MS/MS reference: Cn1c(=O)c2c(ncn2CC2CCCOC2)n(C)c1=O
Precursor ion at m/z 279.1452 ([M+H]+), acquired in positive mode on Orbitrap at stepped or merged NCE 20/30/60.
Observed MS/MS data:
| m/z | rel. int. |
|---|---|
| 41.038 | 4 |
| 42.034 | 3 |
| 43.018 | 5 |
| 53.038 | 2 |
| 55.054 | 5 |
| 57.033 | 8 |
| 69.044 | 4 |
| 69.070 | 3 |
| 79.054 | 10 |
| 81.070 | 26 |
| 96.055 | 6 |
| 99.080 | 9 |
| 109.039 | 6 |
| 124.050 | 34 |
| 142.061 | 3 |
| 181.072 | 100 |
| 279.145 | 79 |
